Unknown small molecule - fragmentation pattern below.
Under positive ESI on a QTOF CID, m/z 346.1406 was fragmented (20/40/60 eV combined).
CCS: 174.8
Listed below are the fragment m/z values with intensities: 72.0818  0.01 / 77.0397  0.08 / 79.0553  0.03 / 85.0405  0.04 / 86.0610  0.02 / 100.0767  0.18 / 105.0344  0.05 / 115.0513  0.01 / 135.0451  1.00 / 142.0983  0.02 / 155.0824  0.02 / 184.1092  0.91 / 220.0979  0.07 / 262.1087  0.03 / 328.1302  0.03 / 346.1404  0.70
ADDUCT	[M+H]+
FORMULA	C17H19N3O5
SMILES	Cc1nnc(C2CN(C(=O)Cc3ccc4c(c3)OCO4)CC(C)O2)o1
